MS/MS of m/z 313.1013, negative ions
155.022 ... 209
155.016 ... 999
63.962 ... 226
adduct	[M-H]-
candidate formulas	C17H18N2O2S (-1.0 ppm), C9H20ClFN6OS (-1.9 ppm), C12H18F4N2OS (+3.1 ppm), C13H21ClF2O4 (-3.4 ppm); 52 CHNOPSFCl formulas within 10 ppm
formula	C17H18N2O2S
precursor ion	C17H17N2O2S-
fragments	155.016 C7H7O2S-, 63.962 O2S-
groups	aniline nitrogen, sulfonamide, benzene ring, indole
smiles	CCN(c1ccc2[nH]ccc2c1)S(=O)(=O)Cc1ccccc1
instrument	Bruker timsTOF Pro 2
collision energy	20 eV
ccs	173.5
